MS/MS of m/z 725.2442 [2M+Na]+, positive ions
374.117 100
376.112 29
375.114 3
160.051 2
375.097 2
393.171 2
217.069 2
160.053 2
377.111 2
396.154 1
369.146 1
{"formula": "C16H19ClFN5O", "smiles": "Cc1cc(CNC(=O)N2CCN(c3ccc(F)cc3Cl)CC2)n[nH]1", "name": "4-(2-chloro-4-fluorophenyl)-N-[(3-methyl-1H-pyrazol-5-yl)methyl]piperazine-1-carboxamide", "instrument": "Bruker timsTOF Pro 2", "collision_energy": "40 eV", "ccs": "267.7"}
